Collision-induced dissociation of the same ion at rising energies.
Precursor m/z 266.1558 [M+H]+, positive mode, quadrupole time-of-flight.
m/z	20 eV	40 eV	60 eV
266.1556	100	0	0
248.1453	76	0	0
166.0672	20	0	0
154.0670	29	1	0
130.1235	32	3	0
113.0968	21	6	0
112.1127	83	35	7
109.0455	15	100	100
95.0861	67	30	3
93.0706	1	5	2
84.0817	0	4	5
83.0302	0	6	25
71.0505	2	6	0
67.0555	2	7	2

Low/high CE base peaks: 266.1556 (C15H21FNO2+) / 109.0455 (C7H6F+).
Top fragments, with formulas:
248.1453 C15H19FNO+, 166.0672 C9H9FNO+, 154.0670 C8H9FNO+, 130.1235 C7H16NO+, 113.0968 C7H13O+, 112.1127 C7H14N+, 109.0455 C7H6F+, 95.0861 C7H11+
Formula:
C15H20FNO2
Which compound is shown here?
1-[2-ethyl-2-(hydroxymethyl)pyrrolidin-1-yl]-2-(3-fluorophenyl)ethan-1-one
Annotation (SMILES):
CCC1(CO)CCCN1C(=O)Cc1cccc(F)c1
